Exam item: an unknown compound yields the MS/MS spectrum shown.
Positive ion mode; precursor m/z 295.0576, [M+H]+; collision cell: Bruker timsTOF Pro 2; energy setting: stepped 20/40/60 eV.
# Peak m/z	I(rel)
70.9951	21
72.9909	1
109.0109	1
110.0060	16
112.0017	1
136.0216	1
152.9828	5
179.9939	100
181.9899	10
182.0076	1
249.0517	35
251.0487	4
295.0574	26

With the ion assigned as [M+H]+, the free molecule has mass 295.0576 - 1.0073 = 294.0503.
For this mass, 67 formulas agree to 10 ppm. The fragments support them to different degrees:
C9H11FN2O8 +1.3 ppm, 71%
C7H13F3N2O5S +2.0 ppm, 82%
C13H14N2O2S2 +2.2 ppm, 91%
C9H10F3N4O2P +3.3 ppm, 72%
Top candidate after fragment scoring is C13H14N2O2S2 at +2.2 ppm with RDBE 8.
Going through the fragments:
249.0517 C12H13N2S2+, loss of formic acid (or H2O + CO) (CH2O2)
179.9939 C8H6NS2+, loss of C5H9NO2
110.0060 C5H4NS+, loss of C8H11NO2S
Structure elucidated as O=C(O)C1CCCN1Cc1csc(-c2cccs2)n1; its formula is C13H14N2O2S2.
